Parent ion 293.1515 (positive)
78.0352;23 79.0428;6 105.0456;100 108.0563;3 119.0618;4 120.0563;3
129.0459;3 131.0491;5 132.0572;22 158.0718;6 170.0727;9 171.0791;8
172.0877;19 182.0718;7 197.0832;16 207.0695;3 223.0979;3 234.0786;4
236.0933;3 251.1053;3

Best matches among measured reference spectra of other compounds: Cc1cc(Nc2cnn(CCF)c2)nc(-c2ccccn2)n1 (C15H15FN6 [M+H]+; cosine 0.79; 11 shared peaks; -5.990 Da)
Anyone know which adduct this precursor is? [M+H]+
Which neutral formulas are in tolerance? C18H19F3 (+1.2 ppm), C16H16N6 (+2.0 ppm), C11H22FN4O2P (-7.6 ppm), C10H21ClN6O2 (+9.5 ppm); 23 CHNOPSFCl formulas within 10 ppm
Candidate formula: C16H16N6
Precursor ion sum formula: C16H17N6+
Formula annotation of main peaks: 197.0832 C11H9N4+; 172.0877 C10H10N3+; 170.0727 C10H8N3+; 105.0456 C6H5N2+; 78.0352 C5H4N+
Candidate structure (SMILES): n1ccccc1-c1nc(C)cc(Nc2cnn(CC=C)c2)n1
Which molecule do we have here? 6-methyl-N-[1-(prop-2-en-1-yl)-1H-pyrazol-4-yl]-2-(pyridin-2-yl)pyrimidin-4-amine
Instrument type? Bruker timsTOF Pro 2
CE: 60 eV
Collision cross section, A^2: 173.2
